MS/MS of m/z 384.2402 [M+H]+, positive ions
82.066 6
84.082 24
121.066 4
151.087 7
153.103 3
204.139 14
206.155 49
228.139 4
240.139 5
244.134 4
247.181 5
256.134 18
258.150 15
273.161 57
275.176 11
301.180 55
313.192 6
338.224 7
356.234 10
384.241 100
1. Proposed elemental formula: C21H29N5O2
2. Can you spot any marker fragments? 121.066 = methoxybenzyl; 84.082 = tetrahydropyridinium (piperidine type)
3. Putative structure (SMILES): COc1ccc(CC2CCCCN2C(=O)c2cn(C3CCNCC3)nn2)cc1
4. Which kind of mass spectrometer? Bruker timsTOF Pro 2
5. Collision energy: 20 eV
6. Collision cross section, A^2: 191.1
